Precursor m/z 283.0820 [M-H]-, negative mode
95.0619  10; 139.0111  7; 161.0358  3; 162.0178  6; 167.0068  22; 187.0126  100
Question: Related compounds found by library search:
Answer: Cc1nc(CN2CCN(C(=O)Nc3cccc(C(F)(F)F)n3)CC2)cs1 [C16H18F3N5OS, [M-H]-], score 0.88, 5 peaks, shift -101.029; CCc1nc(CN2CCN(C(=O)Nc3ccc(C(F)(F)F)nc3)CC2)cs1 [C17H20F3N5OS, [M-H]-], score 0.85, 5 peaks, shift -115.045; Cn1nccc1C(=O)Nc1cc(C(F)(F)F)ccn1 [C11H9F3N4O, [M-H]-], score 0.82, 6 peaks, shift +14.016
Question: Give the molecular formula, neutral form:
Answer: C12H11F3N4O
Question: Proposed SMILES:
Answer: Cc1cc(C(=O)Nc2cc(C(F)(F)F)ccn2)n(C)n1
Question: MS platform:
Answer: Bruker timsTOF Pro 2
Question: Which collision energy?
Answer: 40 eV
Question: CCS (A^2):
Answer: 161.0
